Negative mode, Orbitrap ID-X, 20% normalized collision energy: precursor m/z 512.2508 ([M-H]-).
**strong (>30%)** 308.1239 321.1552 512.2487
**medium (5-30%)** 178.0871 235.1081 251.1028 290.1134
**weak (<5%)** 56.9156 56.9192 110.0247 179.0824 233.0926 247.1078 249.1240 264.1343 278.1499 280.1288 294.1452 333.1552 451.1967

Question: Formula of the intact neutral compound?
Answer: C26H35N5O6
Question: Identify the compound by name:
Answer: DAMGO
Question: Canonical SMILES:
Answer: CC(NC(=O)C(N)Cc1ccc(O)cc1)C(=O)NCC(=O)N(C)C(Cc1ccccc1)C(=O)NCCO
